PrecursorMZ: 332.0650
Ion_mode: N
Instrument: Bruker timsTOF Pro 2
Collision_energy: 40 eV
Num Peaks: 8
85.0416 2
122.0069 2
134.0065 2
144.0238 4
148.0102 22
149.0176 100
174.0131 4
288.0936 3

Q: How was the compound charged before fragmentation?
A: [M-H]-
Q: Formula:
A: C14H15N5OS2
Q: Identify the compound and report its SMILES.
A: c1ccc2sc(NCC3CN(c4nncs4)CCO3)nc2c1
Q: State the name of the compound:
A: N-{[4-(1,3,4-thiadiazol-2-yl)morpholin-2-yl]methyl}-1,3-benzothiazol-2-amine
